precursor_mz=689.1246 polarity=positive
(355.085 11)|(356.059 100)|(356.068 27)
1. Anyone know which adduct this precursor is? [2M+Na]+
2. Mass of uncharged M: 333.0671
3. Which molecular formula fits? C16H15NO5S
4. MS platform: Bruker timsTOF Pro 2
5. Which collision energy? 40 eV
6. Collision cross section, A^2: 237.6
